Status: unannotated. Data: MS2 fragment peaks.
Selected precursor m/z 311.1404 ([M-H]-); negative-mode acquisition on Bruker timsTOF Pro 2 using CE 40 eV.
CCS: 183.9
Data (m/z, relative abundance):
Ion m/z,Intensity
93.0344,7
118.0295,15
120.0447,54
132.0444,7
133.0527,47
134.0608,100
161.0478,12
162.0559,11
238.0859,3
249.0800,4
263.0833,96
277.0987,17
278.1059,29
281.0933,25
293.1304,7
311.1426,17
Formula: C18H20N2O3
Smiles: COc1ccc(CN(C)C(=O)c2cc3c([nH]c2=O)CCC3)cc1
